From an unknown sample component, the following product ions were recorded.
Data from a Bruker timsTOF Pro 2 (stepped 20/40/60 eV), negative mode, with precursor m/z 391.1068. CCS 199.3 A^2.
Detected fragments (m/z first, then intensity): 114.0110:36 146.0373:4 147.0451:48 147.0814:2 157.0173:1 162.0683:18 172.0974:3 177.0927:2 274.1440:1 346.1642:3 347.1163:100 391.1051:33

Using [M-H]-, the arithmetic 391.1068 + 1.0073 gives 392.1141 Da for M.
Mass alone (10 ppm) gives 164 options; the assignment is C19H21ClN2O5, error +0.5 ppm, RDBE 10.
Subformula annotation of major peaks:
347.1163 C18H20ClN2O3-, loss of carbon dioxide (CO2)
147.0451 C9H7O2-, loss of C10H13ClN2O3
114.0110 C5H5ClN-, loss of C14H15NO5
Compound: 2-[2-(4-chloro-1-methyl-1H-pyrrole-2-carbonyl)-6,7-dimethoxy-1,2,3,4-tetrahydroisoquinolin-1-yl]acetic acid. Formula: C19H21ClN2O5. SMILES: COc1cc2c(cc1OC)C(CC(=O)O)N(C(=O)c1cc(Cl)cn1C)CC2.
